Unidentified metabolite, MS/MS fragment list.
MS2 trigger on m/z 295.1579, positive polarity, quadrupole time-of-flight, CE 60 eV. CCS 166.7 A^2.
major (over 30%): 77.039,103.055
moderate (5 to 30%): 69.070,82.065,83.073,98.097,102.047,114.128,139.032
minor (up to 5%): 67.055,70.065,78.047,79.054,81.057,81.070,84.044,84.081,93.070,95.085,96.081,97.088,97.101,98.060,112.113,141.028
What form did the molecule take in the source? [M+H]+
For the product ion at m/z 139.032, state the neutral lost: C8H16N2O
Substructure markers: 84.081 = tetrahydropyridinium (piperidine type), 77.039 = phenyl
Which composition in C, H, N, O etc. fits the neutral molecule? C16H23ClN2O
Substructure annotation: urea, benzene ring, piperidine, aryl chloride
2D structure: C1(C)CN(C(=O)NCCc2cccc(Cl)c2)CCC1C
